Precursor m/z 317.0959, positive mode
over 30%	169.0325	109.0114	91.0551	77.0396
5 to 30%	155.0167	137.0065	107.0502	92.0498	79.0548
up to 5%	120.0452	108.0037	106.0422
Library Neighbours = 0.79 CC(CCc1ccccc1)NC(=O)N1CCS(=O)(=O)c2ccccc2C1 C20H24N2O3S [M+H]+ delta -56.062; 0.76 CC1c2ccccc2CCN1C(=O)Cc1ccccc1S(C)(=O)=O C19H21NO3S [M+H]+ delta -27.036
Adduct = [M+H]+
Formula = C16H16N2O3S
Fragments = 169.0325 C8H9O2S+; 109.0114 C6H5S+; 91.0551 C7H7+
Smiles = c1ccccc1NC(=O)N1CCS(=O)(=O)c2ccccc2C1
Name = 1,1-dioxo-N-phenyl-2,3,4,5-tetrahydro-1lambda6,4-benzothiazepine-4-carboxamide
Instrument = Bruker timsTOF Pro 2
Collision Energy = 60 eV
Ccs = 167.9
